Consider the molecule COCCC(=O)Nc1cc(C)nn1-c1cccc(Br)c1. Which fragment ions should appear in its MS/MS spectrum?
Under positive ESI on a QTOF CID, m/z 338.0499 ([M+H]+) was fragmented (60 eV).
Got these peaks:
104.0503;287
105.0576;141
129.0580;92
130.0662;95
131.0610;395
132.0691;999
145.0767;113
155.0613;118 C10H7N2+
156.0685;177 C10H8N2+
158.0717;72
183.9763;81
